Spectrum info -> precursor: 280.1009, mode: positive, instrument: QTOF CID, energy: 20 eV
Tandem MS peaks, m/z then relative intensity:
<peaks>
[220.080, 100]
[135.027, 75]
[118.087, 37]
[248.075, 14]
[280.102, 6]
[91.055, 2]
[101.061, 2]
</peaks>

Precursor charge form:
[M+H]+
Which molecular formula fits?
C14H17NO3S
SMILES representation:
COC(=O)C(C)(C)NC(=O)C1Cc2ccccc2S1
